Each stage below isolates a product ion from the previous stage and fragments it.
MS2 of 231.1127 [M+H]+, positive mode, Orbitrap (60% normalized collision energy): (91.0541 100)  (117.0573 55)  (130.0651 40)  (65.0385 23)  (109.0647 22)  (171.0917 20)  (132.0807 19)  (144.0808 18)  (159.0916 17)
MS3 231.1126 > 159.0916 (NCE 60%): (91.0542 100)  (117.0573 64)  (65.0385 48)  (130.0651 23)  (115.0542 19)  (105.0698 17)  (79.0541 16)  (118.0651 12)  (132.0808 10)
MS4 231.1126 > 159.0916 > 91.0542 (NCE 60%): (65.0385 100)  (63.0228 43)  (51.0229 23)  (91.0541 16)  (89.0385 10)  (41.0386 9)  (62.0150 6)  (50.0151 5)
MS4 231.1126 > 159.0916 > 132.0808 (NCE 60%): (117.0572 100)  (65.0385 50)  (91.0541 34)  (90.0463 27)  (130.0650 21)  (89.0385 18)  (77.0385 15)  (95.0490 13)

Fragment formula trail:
C13H15N2O2+ -(C3H4O2)-> C10H11N2+ -(C3H4N2)-> C7H7+
C13H15N2O2+ -(C3H4O2)-> C10H11N2+ -(CHN)-> C9H10N+
Formula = C13H14N2O2
Smiles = c1(C(=O)O)cnn(-c2cccc(C)c2)c1CC
